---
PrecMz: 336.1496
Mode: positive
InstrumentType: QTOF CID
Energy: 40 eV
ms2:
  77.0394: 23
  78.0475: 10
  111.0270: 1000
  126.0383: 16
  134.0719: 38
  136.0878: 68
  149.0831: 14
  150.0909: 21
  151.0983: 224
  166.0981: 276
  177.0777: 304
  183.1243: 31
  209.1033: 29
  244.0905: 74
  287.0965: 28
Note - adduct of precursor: [M+H]+. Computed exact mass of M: 335.1416. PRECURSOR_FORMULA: C15H22N5O2S+. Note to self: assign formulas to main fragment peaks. 177.0777 C8H9N4O+; 166.0981 C8H12N3O+; 111.0270 C6H7S+. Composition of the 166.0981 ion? C8H12N3O+. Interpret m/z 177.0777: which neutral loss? C7H13NOS. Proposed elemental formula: C15H21N5O2S. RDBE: 8. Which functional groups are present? methoxy, urea, thiophene. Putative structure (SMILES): COCc1nc2n(n1)CCCC2NC(=O)NCc1sccc1C.
